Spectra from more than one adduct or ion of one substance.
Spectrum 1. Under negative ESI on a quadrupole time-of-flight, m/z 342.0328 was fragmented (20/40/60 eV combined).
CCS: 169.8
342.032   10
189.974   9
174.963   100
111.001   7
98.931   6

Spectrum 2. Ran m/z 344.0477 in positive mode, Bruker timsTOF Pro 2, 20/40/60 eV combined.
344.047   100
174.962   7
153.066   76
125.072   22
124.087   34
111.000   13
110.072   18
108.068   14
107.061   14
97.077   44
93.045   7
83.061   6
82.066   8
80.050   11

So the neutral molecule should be 343.0401 from 342.0328 as [M-H]-, 343.0404 from 344.0477 as [M+H]+.
{"formula": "C13H14ClN3O4S", "fragments": "from the [M+H]+ precursor, 153.066 C7H9N2O2+, 125.072 C6H9N2O+, 124.087 C6H10N3+, 110.072 C5H8N3+, 97.077 C5H9N2+", "name": "2-(2-chlorobenzenesulfonamido)-2-(1,5-dimethyl-1H-pyrazol-4-yl)acetic acid", "smiles": "Cc1c(C(NS(=O)(=O)c2ccccc2Cl)C(=O)O)cnn1C"}
